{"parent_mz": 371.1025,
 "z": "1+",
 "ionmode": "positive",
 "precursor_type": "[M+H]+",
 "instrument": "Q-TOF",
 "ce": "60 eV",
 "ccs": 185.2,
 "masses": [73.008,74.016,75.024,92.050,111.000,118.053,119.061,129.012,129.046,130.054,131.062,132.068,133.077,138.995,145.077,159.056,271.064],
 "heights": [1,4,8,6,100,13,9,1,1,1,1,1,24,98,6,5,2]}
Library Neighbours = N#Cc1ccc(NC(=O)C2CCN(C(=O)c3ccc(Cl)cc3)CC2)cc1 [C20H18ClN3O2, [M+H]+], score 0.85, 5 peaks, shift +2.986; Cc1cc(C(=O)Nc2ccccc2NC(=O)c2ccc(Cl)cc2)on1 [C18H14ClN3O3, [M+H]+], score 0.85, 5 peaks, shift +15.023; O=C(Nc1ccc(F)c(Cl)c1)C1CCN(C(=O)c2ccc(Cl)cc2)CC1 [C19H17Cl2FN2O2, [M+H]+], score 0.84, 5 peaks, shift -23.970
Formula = C17H15ClN6O2
Rdbe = 13
Smiles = Cn1nnnc1-c1cccc(NC(=O)CNC(=O)c2cccc(Cl)c2)c1
Name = 2-[(3-chlorophenyl)formamido]-N-[3-(1-methyl-1H-1,2,3,4-tetrazol-5-yl)phenyl]acetamide
